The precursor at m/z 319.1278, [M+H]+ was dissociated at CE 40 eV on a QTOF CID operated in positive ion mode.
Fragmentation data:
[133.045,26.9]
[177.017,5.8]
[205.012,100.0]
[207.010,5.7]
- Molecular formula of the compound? C17H19FN2OS
- Write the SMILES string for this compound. CC1CC(N)CCN1C(=O)c1ccc(-c2ccc(F)cc2)s1
